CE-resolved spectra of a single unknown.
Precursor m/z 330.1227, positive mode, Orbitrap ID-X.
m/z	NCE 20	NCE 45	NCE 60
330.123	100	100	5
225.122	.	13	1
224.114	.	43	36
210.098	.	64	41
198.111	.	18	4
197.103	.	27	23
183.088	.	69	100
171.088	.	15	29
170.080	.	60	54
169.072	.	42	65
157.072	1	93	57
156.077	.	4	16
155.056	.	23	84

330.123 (C12H20N5O4S+) is most intense at low collision energy but is overtaken by 183.088 (C7H11N4O2+) at high collision energy.
Q: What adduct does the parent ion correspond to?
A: [M+H]+
Q: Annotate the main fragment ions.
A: 224.114 C9H14N5O2+; 210.098 C8H12N5O2+; 198.111 C8H14N4O2+; 197.103 C8H13N4O2+; 183.088 C7H11N4O2+; 171.088 C6H11N4O2+; 170.080 C6H10N4O2+; 169.072 C6H9N4O2+
Q: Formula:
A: C12H19N5O4S
Q: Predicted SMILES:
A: n1c(OC)nc(N2CCN(S(=O)(=O)C3CC3)CC2)nc1OC
